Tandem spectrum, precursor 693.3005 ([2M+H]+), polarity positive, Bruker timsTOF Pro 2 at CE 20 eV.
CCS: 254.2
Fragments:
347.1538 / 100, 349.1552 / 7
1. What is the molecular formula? C17H22N4O2S
2. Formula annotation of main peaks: 347.1538 C17H23N4O2S+
